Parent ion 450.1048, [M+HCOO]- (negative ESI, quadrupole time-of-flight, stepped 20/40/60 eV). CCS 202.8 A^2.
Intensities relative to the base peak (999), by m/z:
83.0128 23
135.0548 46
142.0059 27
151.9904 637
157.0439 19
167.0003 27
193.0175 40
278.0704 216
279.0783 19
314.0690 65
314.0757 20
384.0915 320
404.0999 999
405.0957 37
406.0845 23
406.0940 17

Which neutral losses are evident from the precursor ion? CH2O2 (formic acid from the adduct) to 404.0999
Proposed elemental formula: C17H19ClF3N3O3
Write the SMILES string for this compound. O=C(NC(CO)CC(F)(F)F)C1CCN(c2noc3ccc(Cl)cc23)CC1
